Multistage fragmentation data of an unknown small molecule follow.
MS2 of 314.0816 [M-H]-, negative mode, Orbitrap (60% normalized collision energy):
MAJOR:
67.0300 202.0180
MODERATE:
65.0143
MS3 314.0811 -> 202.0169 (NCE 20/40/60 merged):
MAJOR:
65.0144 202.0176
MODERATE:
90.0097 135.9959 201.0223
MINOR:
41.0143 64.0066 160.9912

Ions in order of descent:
C15H13ClN5O- -(C5H8N2O)-> C10H5ClN3-
What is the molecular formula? C15H14ClN5O
Enter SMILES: N#Cc1c(N)nc(N2CCOCC2)nc1-c1ccc(Cl)cc1
